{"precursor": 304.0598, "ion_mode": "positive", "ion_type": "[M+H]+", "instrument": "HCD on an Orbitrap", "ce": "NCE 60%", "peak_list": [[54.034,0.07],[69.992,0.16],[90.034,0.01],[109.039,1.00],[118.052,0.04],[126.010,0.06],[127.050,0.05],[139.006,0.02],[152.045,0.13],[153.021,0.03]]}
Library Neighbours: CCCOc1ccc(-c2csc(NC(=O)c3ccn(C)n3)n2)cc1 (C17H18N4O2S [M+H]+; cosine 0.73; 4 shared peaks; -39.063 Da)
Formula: C13H10ClN5O2
Fragments: 118.052 C7H6N2+; 109.039 C5H5N2O+
Smiles: c1cccc(-c2nnc(NC(=O)c3ccnn3C)o2)c1Cl
